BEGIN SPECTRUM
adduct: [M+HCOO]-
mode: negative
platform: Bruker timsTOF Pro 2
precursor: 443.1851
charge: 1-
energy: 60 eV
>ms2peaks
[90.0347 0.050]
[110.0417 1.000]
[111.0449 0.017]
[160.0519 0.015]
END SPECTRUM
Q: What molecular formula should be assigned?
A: C20H23FN6O2
Q: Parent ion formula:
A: C21H24FN6O4-
Q: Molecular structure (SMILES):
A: Cc1c(-c2cc(CN3CCC(NC(=O)Nc4ccc(F)cc4)C3)on2)cnn1C
